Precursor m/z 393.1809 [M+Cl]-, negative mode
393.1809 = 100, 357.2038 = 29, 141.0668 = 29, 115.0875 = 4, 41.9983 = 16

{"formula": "C18H26N6O2", "fragments": "357.2038 C18H25N6O2-, 141.0668 C6H9N2O2-, 115.0875 C5H11N2O-, 41.9983 CNO-", "neutral_losses": "ClH (hydrogen chloride) to 357.2038", "groups": "amide, urea, pyridine, pyrazole", "smiles": "c1(-n2ncc(NC(=O)NC(CCC)C(N)=O)c2CCC)cc(C)ccn1", "instrument": "Orbitrap ID-X, MSn scans merged into one pseudo-MS2", "collision_energy": "NCE 15/20/40/60 merged"}
